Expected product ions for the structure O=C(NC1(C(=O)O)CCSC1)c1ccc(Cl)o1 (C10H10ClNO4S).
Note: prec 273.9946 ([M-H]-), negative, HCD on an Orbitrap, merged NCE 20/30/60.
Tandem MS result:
masses = np.array([184.0168, 148.0401, 65.0028, 273.9947, 230.0046, 100.9796])
heights = np.array([100, 27, 24, 6, 2, 2])
